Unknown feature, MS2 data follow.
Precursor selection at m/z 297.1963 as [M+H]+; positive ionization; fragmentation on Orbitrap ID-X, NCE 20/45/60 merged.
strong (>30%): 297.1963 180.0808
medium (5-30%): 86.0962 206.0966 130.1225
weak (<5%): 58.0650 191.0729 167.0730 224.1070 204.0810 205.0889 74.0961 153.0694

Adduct [M+H]+ -> M = 297.1963 - 1.0073 = 296.1890 Da
Candidates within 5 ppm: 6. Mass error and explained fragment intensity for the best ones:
C19H24N2O +0.5 ppm, 86%
C9H22F2N8O +1.9 ppm, 85%
C11H28N4O3S +2.7 ppm, 27%
With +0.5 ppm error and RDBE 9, C19H24N2O fits the fragments better than the alternatives.
My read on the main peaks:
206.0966 C15H12N+, loss of C4H13NO
180.0808 C13H10N+, loss of C6H15NO
130.1225 C7H16NO+, loss of C12H9N
86.0962 C5H12N+, loss of C14H13NO
58.0650 C3H8N+, loss of C16H17NO
Portions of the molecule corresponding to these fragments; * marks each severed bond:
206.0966 *CC(*)Cn1c2ccccc2c2ccccc21
180.0808 *Cn1c2ccccc2c2ccccc21
130.1225 *CC(O)CN(CC)CC
86.0962 *CN(CC)CC
Formula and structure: C19H24N2O; CCN(CC)CC(O)Cn1c2ccccc2c2ccccc21
